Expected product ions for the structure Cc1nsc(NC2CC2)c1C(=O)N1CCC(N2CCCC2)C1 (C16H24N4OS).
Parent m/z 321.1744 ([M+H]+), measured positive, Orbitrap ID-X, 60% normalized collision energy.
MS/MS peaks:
70.0648   34 C4H8N+
72.0805   11 C4H10N+
73.0104   5
79.0414   15 C5H5N+
84.0805   5 C5H10N+
96.0441   7 C5H6NO+
96.0805   10 C6H10N+
98.0056   5 C4H4NS+
112.0213   31
113.1071   100 C6H13N2+
120.0679   5 C7H8N2+
124.1118   5 C8H14N+
126.0006   8 C5H4NOS+
126.0370   5
136.0214   15 C7H6NS+
140.0531   6
141.1385   53 C8H17N2+
153.0116   75 C6H5N2OS+
153.0480   35 C7H9N2S+
181.0430   5 C8H9N2OS+
